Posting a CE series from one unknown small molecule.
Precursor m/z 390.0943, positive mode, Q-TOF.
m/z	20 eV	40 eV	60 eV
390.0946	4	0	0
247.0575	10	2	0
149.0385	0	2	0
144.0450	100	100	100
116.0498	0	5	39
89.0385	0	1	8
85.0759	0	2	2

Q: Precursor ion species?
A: [M+H]+
Q: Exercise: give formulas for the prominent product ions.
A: 144.0450 C9H6NO+; 116.0498 C8H6N+
Q: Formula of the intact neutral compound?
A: C18H19N3O3S2
Q: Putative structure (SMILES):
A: Cc1ccc(S(=O)(=O)N2CCN(C(=O)c3c[nH]c4ccccc34)CC2)s1
